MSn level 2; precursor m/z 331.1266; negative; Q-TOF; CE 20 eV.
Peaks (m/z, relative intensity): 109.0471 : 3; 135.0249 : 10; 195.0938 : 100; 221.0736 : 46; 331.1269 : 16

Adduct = [M-H]-
Precursor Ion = C18H17F2N2O2-
Fragments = 221.0736 C11H10FN2O2-; 195.0938 C10H12FN2O-; 135.0249 C8H4FO-
Formula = C18H18F2N2O2
Smiles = CC(NC(=O)CNC(=O)Cc1cccc(F)c1)c1ccc(F)cc1
Name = 2-[2-(3-fluorophenyl)acetamido]-N-[1-(4-fluorophenyl)ethyl]acetamide
